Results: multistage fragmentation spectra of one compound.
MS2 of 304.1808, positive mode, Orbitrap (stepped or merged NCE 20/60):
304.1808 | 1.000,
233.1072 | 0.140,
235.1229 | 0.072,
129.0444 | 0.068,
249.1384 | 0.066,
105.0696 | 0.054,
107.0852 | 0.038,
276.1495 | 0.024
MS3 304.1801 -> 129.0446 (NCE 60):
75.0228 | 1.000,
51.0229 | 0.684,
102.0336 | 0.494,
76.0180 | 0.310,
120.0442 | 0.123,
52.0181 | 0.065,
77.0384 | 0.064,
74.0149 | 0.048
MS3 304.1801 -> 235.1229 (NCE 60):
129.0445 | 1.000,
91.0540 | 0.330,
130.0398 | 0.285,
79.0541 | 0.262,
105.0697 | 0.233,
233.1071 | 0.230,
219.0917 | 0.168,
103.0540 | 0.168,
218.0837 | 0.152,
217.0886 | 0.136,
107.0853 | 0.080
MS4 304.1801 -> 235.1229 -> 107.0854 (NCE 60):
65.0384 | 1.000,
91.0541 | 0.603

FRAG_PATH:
C20H22N3+ -(C12H17N)-> C8H5N2+
C20H22N3+ -(C4H7N)-> C16H15N2+ -(C8H4N2)-> C8H11+
1. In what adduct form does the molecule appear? [M+H]+
2. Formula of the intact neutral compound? C20H21N3
3. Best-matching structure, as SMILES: Cc1ccc(-c2nnc(N3CCCC3)c3ccccc23)cc1C
